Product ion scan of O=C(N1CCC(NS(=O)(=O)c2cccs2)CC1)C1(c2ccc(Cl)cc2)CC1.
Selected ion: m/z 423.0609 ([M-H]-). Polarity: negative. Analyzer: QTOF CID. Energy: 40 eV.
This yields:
Mass  Height  Ion
63.9633  4  O2S-
82.9965  8  C4H3S-
96.9995  6
132.0123  3  C4H6NO2S-
146.9585  9  C4H3O2S2-
161.9690  36  C4H4NO2S2-
187.9853  15  C6H6NO2S2-
194.0374  7  C10H9ClNO-
245.0429  89
247.0634  4  C13H12ClN2O-
275.0968  4  C15H16ClN2O-
423.0622  100  C19H20ClN2O3S2-
Collision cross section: 203.2
